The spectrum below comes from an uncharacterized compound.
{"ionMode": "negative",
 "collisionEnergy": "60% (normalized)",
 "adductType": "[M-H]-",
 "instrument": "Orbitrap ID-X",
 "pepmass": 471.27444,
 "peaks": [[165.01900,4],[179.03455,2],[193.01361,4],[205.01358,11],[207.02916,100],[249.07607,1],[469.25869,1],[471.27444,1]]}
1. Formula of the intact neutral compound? C28H40O6
2. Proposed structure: CC(C)CC(c1c(O)c(C=O)c(O)c(C=O)c1O)C1(C)CCC2C1C1C(CCC2(C)O)C1(C)C
3. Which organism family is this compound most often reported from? Myrtaceae
